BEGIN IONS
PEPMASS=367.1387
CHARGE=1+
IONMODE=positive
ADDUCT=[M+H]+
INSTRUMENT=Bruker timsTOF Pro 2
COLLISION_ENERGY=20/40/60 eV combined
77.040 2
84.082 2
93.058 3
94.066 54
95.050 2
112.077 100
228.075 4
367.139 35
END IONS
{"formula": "C17H17F3N4O2", "precursor_ion": "C17H18F3N4O2+", "groups": "amide, secondary amine, benzene ring, pyrrolidine, pyrazole, trifluoromethyl", "smiles": "O=C(Nc1cnn(-c2ccc(C(F)(F)F)cc2)c1)C1CC2OCCC2N1"}
